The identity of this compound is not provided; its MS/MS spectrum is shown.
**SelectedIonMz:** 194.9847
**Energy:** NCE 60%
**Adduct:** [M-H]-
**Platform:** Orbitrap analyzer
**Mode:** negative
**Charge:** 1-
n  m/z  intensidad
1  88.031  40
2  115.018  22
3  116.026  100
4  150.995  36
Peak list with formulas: 150.995 C8H4ClO-, 116.026 C8H4O-, 115.018 C8H3O-, 88.031 C7H4-
Which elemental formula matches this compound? C9H5ClO3
Degree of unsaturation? 7
Identify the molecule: 2-chloro-1-benzofuran-3-carboxylic acid
Give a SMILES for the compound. O=C(O)c1c(Cl)oc2ccccc12
